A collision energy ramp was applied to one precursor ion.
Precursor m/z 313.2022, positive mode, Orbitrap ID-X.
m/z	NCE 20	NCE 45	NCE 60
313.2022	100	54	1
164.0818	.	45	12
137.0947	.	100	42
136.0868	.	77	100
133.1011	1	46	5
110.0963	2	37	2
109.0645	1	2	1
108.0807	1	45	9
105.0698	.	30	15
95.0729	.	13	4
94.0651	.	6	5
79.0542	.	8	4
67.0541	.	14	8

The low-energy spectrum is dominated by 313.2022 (C18H25N4O+), the high-energy spectrum by 136.0868 (C7H10N3+).
What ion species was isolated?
[M+H]+
Deduce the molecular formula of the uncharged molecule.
C18H24N4O
Output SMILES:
CCc1ccc(CCNC(=O)C2CCCc3nnn(C)c32)cc1
